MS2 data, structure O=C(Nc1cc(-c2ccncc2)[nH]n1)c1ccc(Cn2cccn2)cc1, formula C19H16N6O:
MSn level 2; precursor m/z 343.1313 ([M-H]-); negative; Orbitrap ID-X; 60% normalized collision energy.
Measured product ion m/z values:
Intense (30-100%): 185.046 [C9H5N4O-]. Moderate (5-30%): 158.059 [C8H6N4-]; 102.034 [C7H4N-]; 67.030 [C3H3N2-]. Faint (0-5%): 129.045 [C8H5N2-].
